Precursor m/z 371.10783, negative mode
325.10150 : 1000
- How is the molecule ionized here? [M+HCOO]-
- Formulas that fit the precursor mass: C10H20ClFN6OS (+1.4 ppm), C9H18F4N2O6 (-1.4 ppm), C18H18N2O2S (+2.2 ppm); 32 CHNOPSFCl formulas within 5 ppm
- What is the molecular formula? C18H18N2O2S
- Annotation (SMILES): N#Cc1cccc(C(=O)NC(c2cccs2)C2CCOCC2)c1
- Which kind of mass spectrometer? Orbitrap ID-X
- Collision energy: NCE 20%
